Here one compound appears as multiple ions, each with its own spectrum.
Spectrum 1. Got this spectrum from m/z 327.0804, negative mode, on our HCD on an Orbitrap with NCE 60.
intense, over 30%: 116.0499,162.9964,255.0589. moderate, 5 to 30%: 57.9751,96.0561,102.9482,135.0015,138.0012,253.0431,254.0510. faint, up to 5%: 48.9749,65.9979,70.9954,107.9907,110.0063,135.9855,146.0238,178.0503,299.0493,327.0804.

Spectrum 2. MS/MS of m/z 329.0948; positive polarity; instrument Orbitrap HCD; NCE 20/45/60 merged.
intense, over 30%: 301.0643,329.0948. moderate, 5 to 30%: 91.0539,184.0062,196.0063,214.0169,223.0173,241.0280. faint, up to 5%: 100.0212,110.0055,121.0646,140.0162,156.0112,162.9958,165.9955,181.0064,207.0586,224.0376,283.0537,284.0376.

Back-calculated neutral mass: 328.0877 from 327.0804 as [M-H]-, 328.0875 from 329.0948 as [M+H]+.
Predicted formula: C17H16N2O3S
Assign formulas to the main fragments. from the [M+H]+ precursor, 301.0643 C15H13N2O3S+; 223.0173 C9H7N2O3S+; 181.0064 C7H5N2O2S+; 91.0539 C7H7+
Identify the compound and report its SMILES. CCOC(=O)c1sc2nc(Cc3ccccc3)[nH]c(=O)c2c1C
